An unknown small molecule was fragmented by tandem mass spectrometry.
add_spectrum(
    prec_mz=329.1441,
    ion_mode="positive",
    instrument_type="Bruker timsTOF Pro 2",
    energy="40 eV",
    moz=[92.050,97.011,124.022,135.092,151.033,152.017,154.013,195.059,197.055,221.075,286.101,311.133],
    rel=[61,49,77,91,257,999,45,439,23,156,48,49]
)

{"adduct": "[M+H]+", "formula": "C17H20N4OS", "smiles": "O=C(c1csc(C2CC2)n1)N1CCN(Cc2ccccn2)CC1"}
